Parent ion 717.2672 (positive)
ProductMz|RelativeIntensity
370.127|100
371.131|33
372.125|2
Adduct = [2M+Na]+
Formula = C19H17N5O2
Fragments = 370.127 C19H17N5NaO2+
Instrument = Bruker timsTOF Pro 2
Collision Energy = stepped 20/40/60 eV
